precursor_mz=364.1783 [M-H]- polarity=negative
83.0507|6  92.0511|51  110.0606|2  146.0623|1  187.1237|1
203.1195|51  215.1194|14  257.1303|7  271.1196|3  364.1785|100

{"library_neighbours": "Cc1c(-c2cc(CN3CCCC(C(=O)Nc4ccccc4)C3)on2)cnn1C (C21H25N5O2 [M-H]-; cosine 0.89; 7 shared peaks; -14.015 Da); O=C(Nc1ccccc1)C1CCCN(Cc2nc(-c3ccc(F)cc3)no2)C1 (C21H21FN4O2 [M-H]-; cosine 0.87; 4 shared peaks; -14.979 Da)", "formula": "C20H23N5O2", "groups": "amide, tertiary amine, benzene ring, piperidine, pyrazole", "smiles": "c1nn(C)cc1-c1cc(CN2CCCC(C(=O)Nc3ccccc3)C2)on1", "instrument": "Bruker timsTOF Pro 2", "collision_energy": "20/40/60 eV combined", "ccs": "187.0"}
